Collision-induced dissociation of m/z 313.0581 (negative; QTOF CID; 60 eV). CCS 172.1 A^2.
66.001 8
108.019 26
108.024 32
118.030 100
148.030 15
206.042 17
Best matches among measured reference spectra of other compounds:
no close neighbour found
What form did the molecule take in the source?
[M-H]-
Identify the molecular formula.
C12H12F2N4O2S
Which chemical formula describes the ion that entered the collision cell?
C12H11F2N4O2S-
SMILES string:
COc1cccc(-c2nsc(NC(=O)NCC(F)F)n2)c1
